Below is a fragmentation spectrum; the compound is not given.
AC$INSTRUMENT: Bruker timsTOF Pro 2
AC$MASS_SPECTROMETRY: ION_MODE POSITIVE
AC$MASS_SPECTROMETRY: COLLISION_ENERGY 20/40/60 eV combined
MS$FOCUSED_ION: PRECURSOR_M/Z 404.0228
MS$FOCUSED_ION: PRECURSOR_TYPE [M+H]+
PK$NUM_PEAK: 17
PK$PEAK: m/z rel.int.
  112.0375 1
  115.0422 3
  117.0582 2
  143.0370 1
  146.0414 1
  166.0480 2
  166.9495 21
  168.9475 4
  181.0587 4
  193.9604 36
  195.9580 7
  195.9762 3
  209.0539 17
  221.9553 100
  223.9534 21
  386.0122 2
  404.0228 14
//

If [M+H]+ is correct, the neutral compound is 404.0228 - 1.0073 = 403.0155 Da.
The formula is C15H13BrF3N3O2 (+3.0 ppm, RDBE 9).
Given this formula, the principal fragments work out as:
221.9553 C9H5BrNO+, loss of C6H9F3N2O
209.0539 C7H8F3N2O2+, loss of C8H6BrN
193.9604 C8H5BrN+, loss of C7H9F3N2O2
181.0587 C6H8F3N2O+, loss of C9H6BrNO
So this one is 3-bromo-N-[2-oxo-1-(2,2,2-trifluoroethyl)pyrrolidin-3-yl]-1H-indole-2-carboxamide, C15H13BrF3N3O2, with SMILES O=C(NC1CCN(CC(F)(F)F)C1=O)c1[nH]c2ccccc2c1Br.
